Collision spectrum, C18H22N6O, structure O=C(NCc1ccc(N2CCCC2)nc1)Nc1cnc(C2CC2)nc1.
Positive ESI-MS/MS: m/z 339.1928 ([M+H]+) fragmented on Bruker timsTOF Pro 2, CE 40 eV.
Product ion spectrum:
mass	I(rel)	assignment
133.0773	5	C8H9N2+
136.0876	7	C7H10N3+
149.1081	4	C9H13N2+
161.1083	100	C10H13N2+
162.0670	32	C8H8N3O+
178.1345	16	C10H16N3+
202.0981	7	C11H12N3O+
204.1138	52	C11H14N3O+
